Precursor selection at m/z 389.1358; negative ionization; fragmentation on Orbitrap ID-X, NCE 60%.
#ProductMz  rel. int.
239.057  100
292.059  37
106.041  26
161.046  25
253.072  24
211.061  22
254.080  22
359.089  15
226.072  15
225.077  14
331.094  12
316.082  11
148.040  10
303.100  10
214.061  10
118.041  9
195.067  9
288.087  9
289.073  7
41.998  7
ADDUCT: [M-H]-
FORMULA: C20H18N6O3
CLASS: Pyrimidines and pyrimidine derivatives
NAME: BAY 61-3606
SMILES: COc1ccc(-c2cc3nccn3c(Nc3ncccc3C(N)=O)n2)cc1OC
